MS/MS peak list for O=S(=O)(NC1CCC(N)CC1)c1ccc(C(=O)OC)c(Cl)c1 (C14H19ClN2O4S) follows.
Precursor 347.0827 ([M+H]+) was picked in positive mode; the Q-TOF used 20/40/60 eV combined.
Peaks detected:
77.039; 6 [C6H5+] | 79.054; 24 [C6H7+] | 81.070; 77 [C6H9+] | 98.097; 32 [C6H12N+] | 105.070; 9 | 108.984; 6 [C6H2Cl+] | 119.014; 6 [C7H3O2+] | 136.979; 35 [C7H2ClO+] | 152.975; 6 | 169.007; 18 | 169.032; 6 | 249.995; 27 | 261.993; 5 [C9H9ClNO4S+] | 330.058; 31 [C14H17ClNO4S+] | 347.083; 100 [C14H20ClN2O4S+]
